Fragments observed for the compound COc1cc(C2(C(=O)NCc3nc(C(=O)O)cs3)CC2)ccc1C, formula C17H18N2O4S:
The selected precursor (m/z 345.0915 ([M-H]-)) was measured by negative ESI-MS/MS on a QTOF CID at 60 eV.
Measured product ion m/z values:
70.9832, 62%
99.9879, 12% <C3H2NOS->
111.0019, 92% <C4H3N2S->
112.0114, 56% <C4H4N2S->
113.0195, 19% <C4H5N2S->
124.0092, 12%
143.0511, 12% <C10H7O->
145.0685, 13%
162.0139, 63%
169.0529, 16%
172.0788, 8%
189.0253, 21%
189.0370, 35%
216.0494, 100%
217.0206, 13%
230.0310, 14%
CCS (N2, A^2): 183.9
